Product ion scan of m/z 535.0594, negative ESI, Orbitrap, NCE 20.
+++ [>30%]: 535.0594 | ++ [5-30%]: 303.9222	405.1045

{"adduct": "[M+Cl]-", "neutral_mass": "500.0897", "candidate_formulas": "C21H20ClF3N4O3S (+0.6 ppm), C23H22FN4O2PS2 (-1.2 ppm), C18H17N10O4PS (+1.5 ppm), C21H14F6N4O4 (-3.9 ppm), C22H15F3N6O3S (+4.3 ppm); 269 CHNOPSFCl formulas within 5 ppm", "formula": "C21H20ClF3N4O3S", "groups": "sulfone; benzene ring; pyridine; indole; imidazole; trifluoromethyl; aryl chloride", "smiles": "CS(=O)(=O)CCCn1c(Cn2c(=O)n(CC(F)(F)F)c3ccncc32)cc2cc(Cl)ccc21", "name": "Rilematovir"}
